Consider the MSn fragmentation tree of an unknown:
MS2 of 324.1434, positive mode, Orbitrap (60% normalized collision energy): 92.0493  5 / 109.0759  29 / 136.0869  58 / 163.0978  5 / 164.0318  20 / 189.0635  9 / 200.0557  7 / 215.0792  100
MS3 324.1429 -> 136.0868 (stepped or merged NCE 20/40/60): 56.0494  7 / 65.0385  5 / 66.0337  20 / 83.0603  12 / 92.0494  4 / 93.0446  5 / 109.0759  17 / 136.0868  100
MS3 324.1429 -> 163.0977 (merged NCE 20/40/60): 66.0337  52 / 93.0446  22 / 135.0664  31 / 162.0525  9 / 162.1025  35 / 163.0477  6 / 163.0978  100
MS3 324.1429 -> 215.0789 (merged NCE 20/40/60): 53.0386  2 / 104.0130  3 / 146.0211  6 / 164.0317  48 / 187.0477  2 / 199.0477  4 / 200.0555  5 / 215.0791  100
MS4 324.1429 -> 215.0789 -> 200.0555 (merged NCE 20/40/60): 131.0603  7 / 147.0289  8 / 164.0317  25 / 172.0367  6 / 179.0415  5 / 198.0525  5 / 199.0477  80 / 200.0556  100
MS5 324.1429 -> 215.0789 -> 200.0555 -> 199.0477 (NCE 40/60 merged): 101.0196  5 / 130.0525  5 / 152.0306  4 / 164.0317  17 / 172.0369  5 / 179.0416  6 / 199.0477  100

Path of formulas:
C15H17F3N5+ -(C8H7F3N2)-> C7H10N3+
C15H17F3N5+ -(C7H6F3N)-> C8H11N4+
C15H17F3N5+ -(C5H7N3)-> C10H10F3N2+ -(CH3)-> C9H7F3N2+ -(H)-> C9H6F3N2+
Q: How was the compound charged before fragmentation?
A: [M+H]+
Q: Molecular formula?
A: C15H16F3N5
Q: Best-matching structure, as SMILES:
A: Cc1cncnc1N1CCN(c2ccc(C(F)(F)F)cn2)CC1
